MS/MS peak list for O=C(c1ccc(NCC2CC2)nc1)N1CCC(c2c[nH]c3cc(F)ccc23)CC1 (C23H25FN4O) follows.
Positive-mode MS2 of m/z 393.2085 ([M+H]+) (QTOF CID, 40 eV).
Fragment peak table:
**above 30% of base peak** 121.040 [C6H5N2O+]
**5-30%** 393.208 [C23H26FN4O+],177.103 [C10H13N2O+],175.087 [C10H11N2O+],133.040 [C7H5N2O+]
**below 5%** 351.161 [C20H20FN4O+],339.162 [C19H20FN4O+],217.077 [C12H10FN2O+],135.055 [C7H7N2O+],123.054 [C6H7N2O+],93.045 [C5H5N2+]
CCS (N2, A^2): 207.8
